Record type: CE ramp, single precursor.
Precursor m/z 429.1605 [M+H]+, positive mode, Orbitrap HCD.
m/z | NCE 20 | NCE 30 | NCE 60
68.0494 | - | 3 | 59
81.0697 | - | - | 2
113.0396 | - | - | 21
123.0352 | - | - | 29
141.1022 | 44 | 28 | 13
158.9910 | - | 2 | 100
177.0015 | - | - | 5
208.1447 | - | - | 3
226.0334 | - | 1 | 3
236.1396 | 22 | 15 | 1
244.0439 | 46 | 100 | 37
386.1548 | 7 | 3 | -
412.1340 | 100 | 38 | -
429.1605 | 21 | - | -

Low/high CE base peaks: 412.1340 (C18H23FN3O5S+) / 158.9910 (C6H4FO2S+).
Key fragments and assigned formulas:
412.1340 C18H23FN3O5S+; 244.0439 C10H11FNO3S+; 236.1396 C12H18N3O2+; 158.9910 C6H4FO2S+; 141.1022 C7H13N2O+; 68.0494 C4H6N+
What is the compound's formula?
C18H25FN4O5S
Structure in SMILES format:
NC(=O)N1CCCC(CNC(=O)C2CC(O)CN2S(=O)(=O)c2ccc(F)cc2)C1
